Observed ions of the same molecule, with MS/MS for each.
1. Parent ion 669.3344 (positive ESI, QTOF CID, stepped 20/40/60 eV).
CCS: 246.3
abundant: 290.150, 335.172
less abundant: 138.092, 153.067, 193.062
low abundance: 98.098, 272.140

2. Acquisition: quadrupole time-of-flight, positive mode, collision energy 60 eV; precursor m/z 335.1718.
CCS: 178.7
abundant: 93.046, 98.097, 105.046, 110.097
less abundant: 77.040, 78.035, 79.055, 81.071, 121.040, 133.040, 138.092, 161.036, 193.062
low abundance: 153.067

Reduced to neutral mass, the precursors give 334.1636 from 669.3344 as [2M+H]+; 334.1645 from 335.1718 as [M+H]+.
{"formula": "C16H22N4O4", "fragments": "from the [2M+H]+ precursor, 335.172 C16H23N4O4+; 290.150 C15H20N3O3+; 193.062 C9H9N2O3+; 153.067 C7H9N2O2+; 138.092 C8H12NO+", "smiles": "COC(=O)c1cccc(NC(=O)CNC2(C(N)=O)CCCCC2)n1"}
